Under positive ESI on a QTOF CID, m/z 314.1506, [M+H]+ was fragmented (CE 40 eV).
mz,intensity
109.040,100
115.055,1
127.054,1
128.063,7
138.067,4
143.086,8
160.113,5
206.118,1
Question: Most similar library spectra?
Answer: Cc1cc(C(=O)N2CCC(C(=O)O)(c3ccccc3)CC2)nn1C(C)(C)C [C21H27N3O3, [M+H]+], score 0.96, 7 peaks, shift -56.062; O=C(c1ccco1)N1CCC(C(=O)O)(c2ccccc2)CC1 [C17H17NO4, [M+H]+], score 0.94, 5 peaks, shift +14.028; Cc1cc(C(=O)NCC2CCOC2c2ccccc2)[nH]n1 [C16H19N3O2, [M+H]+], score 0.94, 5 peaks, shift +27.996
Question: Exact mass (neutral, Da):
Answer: 313.1426
Question: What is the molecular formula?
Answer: C17H19N3O3
Question: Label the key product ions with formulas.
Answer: 143.086 C11H11+; 128.063 C10H8+; 109.040 C5H5N2O+
Question: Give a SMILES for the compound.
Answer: c1(C2(C(=O)O)CCN(C(=O)c3cc(C)[nH]n3)CC2)ccccc1
